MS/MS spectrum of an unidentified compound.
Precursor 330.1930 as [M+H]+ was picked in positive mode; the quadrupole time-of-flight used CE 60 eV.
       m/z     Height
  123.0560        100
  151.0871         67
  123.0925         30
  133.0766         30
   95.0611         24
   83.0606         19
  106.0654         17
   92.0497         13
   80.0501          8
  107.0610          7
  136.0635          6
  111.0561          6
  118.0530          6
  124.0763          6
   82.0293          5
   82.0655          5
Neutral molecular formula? C17H23N5O2. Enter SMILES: CC(C)c1nn(C)cc1C(=O)Nc1ccc(N2CCOCC2)cn1.
